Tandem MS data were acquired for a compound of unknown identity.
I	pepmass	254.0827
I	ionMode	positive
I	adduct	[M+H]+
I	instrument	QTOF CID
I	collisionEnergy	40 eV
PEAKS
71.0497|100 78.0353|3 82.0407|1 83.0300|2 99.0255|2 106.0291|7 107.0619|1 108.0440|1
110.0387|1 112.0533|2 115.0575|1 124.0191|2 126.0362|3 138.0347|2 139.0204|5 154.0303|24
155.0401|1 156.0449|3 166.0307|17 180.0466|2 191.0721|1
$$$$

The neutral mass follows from [M+H]+ as 254.0827 - 1.0073 = 253.0754 Da.
Elemental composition C12H12FNO4 (+1.5 ppm, RDBE 7), picked from 19 formulas within 10 ppm.
The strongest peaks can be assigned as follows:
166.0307 C8H5FNO2+, loss of C4H8O2
154.0303 C7H5FNO2+, loss of C5H8O2
139.0204 C7H4FO2+, loss of C5H9NO2
106.0291 C6H4NO+, loss of C6H9FO3
71.0497 C4H7O+, loss of C8H6FNO3
Fragment-to-structure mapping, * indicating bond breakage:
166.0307 *C(=O)Nc1cc(C(*)=O)ccc1F
154.0303 *Nc1cc(C(=O)O)ccc1F
139.0204 *c1cc(C(=O)O)ccc1F
71.0497 *C1CCCO1
Best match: 4-fluoro-3-[(2S)-oxolane-2-amido]benzoic acid (C12H12FNO4), SMILES O=C(O)c1ccc(F)c(NC(=O)C2CCCO2)c1
